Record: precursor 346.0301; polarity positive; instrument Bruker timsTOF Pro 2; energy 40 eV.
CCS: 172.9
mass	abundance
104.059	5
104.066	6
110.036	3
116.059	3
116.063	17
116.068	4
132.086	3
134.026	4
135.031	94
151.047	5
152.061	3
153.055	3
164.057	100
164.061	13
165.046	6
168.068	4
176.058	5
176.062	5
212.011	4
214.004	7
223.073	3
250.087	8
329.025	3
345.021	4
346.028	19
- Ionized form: [M+H]+
- Determine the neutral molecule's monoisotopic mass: 345.0225
- Formula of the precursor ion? C14H13BrN5O+
- What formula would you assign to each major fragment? 345.021 C14H12BrN5O+; 250.087 C14H10N4O+; 176.058 C7H6N5O+; 164.057 C6H6N5O+; 151.047 C5H5N5O+; 135.031 C5H3N4O+; 116.063 C9H8+
- Label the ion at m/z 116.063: C9H8+
- Which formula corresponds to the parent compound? C14H12BrN5O
- Functional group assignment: benzene ring; pyrazole; pyrimidine; aryl bromide
- Candidate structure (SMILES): O=c1nc(N2CCc3c(Br)cccc3C2)[nH]c2[nH]ncc12
